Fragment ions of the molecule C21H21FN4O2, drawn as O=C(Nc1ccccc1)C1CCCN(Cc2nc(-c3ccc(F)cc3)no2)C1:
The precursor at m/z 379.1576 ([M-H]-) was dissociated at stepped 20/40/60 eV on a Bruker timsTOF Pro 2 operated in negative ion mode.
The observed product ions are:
[
	215.120 = 100
	203.119 = 99
	92.051 = 66
	379.156 = 61
	188.129 = 5
	83.051 = 5
	216.132 = 3
]
Ion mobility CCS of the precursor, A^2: 200.9
